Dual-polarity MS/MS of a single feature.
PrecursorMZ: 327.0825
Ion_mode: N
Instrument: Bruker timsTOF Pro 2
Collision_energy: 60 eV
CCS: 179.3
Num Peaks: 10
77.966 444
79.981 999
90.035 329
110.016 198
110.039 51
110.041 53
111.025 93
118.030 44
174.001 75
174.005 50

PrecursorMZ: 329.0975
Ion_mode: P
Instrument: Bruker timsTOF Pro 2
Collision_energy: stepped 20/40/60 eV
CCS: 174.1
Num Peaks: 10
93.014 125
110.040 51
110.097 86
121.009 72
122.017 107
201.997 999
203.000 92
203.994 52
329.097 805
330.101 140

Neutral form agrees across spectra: 328.0898 from 327.0825 as [M-H]-; 328.0902 from 329.0975 as [M+H]+.
FORMULA: C14H17FN2O4S
FRAGMENTS: from the [M+H]+ precursor, 201.997 C7H5FNO3S+; 122.017 C7H3FO+; 121.009 C7H2FO+; 110.097 C7H12N+; 93.014 C6H2F+
SMILES: NS(=O)(=O)c1ccc(F)c(C(=O)N2CCCC23CCOC3)c1
